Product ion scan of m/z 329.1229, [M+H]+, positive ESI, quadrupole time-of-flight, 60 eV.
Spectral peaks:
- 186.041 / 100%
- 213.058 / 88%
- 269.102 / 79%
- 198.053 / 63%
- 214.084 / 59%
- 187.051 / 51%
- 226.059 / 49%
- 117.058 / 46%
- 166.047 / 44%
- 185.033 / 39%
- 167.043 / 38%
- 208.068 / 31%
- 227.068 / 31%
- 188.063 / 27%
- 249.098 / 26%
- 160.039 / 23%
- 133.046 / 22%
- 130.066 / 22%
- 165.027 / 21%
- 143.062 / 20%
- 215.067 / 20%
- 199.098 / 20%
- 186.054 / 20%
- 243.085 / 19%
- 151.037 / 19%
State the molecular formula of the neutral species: C14H15F3N4O2. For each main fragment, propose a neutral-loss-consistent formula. 269.102 C12H12F3N4+, 226.059 C10H7F3N3+, 208.068 C10H8F2N3+, 199.098 C11H11N4+, 198.053 C10H7F3N+. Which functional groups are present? amide, methoxy, benzene ring, trifluoromethyl. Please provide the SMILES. COC(C)C(=O)Nc1cc(-c2n[nH]c(C)n2)cc(C(F)(F)F)c1.
